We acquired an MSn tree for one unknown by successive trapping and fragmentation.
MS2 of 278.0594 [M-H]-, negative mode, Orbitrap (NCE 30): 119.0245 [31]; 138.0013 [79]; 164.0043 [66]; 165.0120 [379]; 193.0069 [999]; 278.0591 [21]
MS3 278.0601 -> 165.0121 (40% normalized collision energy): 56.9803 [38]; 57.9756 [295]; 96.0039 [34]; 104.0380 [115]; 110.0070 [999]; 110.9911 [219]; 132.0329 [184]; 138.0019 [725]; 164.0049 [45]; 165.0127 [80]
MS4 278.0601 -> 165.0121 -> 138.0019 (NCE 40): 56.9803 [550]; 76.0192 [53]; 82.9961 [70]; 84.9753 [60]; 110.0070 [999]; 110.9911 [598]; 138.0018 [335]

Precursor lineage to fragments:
C12H12N3O3S- -(C5H7NO2)-> C7H5N2OS- -(CHN)-> C6H4NOS-
formula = C12H13N3O3S
smiles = CC(C)NC(=O)Nc1nc2cc3c(cc2s1)OCO3
